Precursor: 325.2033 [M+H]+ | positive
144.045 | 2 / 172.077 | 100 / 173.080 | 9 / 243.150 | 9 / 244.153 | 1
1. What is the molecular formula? C19H24N4O
2. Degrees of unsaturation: 10
3. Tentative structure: CCn1cc(C(=O)NCC(C)Cn2ccnc2C)c2ccccc21
4. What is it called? 1-ethyl-N-[2-methyl-3-(2-methyl-1H-imidazol-1-yl)propyl]-1H-indole-3-carboxamide
5. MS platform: Bruker timsTOF Pro 2
6. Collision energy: 40 eV
7. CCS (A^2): 181.6
